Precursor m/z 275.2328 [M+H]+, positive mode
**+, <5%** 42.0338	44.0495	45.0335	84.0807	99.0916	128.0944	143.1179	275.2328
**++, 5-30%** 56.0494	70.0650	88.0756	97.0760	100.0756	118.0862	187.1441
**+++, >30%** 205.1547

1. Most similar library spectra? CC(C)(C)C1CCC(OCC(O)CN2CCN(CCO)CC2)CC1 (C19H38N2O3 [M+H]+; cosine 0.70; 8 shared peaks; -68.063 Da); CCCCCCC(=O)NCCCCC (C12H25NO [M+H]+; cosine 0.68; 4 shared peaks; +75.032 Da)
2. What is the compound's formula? C14H30N2O3
3. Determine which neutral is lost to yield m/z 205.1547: C5H10
4. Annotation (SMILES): CCC(C)(C)OCC(O)CN1CCN(CCO)CC1
5. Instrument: Orbitrap ID-X, MSn scans merged into one pseudo-MS2
6. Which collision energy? NCE 20/30/40/60 merged
